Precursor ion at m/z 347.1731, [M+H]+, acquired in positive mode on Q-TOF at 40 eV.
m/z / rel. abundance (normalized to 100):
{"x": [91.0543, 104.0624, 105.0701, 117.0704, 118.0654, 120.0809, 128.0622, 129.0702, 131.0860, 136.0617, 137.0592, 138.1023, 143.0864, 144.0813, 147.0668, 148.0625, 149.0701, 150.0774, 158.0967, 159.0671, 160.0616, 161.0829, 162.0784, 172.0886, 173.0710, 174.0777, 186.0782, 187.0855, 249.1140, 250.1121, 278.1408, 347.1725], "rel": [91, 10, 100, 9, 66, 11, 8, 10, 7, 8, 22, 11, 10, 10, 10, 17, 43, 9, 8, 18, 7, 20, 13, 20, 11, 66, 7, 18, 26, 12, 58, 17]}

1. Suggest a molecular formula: C18H18N8
2. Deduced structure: c1ncn(Cc2ccc(CNc3ccc4nnc(C5CC5)n4n3)cc2)n1
